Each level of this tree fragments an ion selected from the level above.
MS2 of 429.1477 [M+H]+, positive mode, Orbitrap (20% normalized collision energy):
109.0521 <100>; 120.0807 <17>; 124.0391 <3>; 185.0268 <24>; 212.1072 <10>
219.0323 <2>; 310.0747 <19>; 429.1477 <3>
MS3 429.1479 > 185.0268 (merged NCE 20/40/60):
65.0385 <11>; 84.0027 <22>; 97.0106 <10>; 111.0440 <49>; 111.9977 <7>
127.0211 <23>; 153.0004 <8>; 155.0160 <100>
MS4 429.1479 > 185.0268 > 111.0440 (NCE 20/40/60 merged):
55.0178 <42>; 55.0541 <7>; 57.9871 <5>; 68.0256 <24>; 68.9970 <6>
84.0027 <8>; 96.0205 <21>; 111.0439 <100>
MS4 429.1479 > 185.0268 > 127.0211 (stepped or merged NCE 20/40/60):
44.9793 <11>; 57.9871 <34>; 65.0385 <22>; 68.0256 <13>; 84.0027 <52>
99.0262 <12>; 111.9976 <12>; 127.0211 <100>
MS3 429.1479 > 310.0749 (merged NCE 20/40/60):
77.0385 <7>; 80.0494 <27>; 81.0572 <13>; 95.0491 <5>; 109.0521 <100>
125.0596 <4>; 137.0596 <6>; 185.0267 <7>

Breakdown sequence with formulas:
C22H25N2O5S+ -(C14H16N2O2)-> C8H9O3S+ -(C2H2O2)-> C6H7OS+
C22H25N2O5S+ -(C8H9N)-> C14H16NO5S+
formula	C22H24N2O5S
smiles	c1cc(OC)c(S(=O)(=O)NCC(c2ccco2)N2CCc3ccccc32)cc1OC
